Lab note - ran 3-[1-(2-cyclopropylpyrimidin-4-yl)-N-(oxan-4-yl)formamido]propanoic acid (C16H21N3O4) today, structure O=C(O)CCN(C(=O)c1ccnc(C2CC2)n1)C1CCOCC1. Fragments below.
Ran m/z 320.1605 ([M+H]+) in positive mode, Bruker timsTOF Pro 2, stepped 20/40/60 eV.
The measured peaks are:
**dominant** 320.160 [C16H22N3O4+]; 121.076 [C7H9N2+]
**intermediate** 236.103 [C11H14N3O3+]; 176.082 [C9H10N3O+]; 119.061 [C7H7N2+]
**minor** 238.119 [C11H16N3O3+]; 218.093 [C11H12N3O2+]; 172.097 [C8H14NO3+]; 164.082 [C8H10N3O+]; 83.050 [C5H7O+]
